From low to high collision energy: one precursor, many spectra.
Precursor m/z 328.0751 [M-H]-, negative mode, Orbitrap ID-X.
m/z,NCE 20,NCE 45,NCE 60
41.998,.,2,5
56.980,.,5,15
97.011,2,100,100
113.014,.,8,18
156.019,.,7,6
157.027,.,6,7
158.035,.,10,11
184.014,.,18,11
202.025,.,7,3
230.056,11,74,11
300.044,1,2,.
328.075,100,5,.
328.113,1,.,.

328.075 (C16H14N3O3S-) dominates at low energy and 97.011 (C5H5S-) at high energy.
1. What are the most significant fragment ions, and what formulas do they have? 230.056 C11H8N3O3-, 184.014 C9H2N3O2-, 158.035 C8H4N3O-, 113.014 C7HN2-, 97.011 C5H5S-
2. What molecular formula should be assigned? C16H15N3O3S
3. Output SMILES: CCOC(=O)c1cnn2ccc(NC(=O)c3cc(C)cs3)cc12
